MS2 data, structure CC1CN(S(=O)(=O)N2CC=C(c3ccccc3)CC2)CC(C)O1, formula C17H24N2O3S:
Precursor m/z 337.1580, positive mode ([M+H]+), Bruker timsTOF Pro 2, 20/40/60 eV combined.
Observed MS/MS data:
strong: 112.0766 [C6H10NO+] | medium: 207.0805,143.0862 [C11H11+],128.0627 [C10H8+],114.0921 [C6H12NO+] | weak: 96.0815 [C6H10N+],84.0455 [C4H6NO+]
CCS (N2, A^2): 182.2
